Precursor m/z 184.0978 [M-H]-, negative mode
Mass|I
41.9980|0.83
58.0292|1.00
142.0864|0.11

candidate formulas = C9H15NO3 (-0.6 ppm)
formula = C9H15NO3
fragments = 58.0292 C2H4NO-, 41.9980 CNO-
diagnostic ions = 41.9980 = cyanate
groups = carboxylic acid; amide; piperidine
smiles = CC(=O)N1CCCCC1CC(=O)O
name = 1-Acetyl-2-piperidineacetic Acid
instrument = Orbitrap ID-X
collision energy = NCE 60
